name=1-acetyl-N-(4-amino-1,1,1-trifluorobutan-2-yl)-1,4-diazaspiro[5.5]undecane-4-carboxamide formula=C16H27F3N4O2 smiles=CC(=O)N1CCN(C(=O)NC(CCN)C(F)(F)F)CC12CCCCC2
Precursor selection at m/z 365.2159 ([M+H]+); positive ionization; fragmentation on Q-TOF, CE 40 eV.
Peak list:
above 30% of base peak: [86.060]
5-30%: [95.086 112.112 169.059 180.139 197.165]
below 5%: [99.056 103.086 124.037 126.053 181.138 263.137]
